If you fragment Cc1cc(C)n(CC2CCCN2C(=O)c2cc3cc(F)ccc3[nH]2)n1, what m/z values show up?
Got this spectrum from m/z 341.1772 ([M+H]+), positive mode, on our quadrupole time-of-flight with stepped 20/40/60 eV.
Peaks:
ABUNDANT [> 30 %]: 341.1781 [C19H22FN4O+]; 245.1092 [C14H14FN2O+]; 162.0354 [C9H5FNO+]; 84.0810 [C5H10N+]
LESS ABUNDANT [5–30 %]: 180.1503; 146.0968 [C10H12N+]; 134.0404 [C8H5FN+]; 107.0295
LOW ABUNDANCE [≤ 5 %]: 206.1292 [C11H16N3O+]; 148.0560; 118.0653 [C8H8N+]
